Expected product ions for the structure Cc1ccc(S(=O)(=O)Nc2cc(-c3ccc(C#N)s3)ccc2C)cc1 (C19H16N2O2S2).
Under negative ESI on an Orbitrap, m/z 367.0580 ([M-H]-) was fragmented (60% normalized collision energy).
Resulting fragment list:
strong (30-100%): 63.962 [O2S-] 91.055 [C7H7-] 155.017 [C7H7O2S-]. medium (5-30%): 107.050.
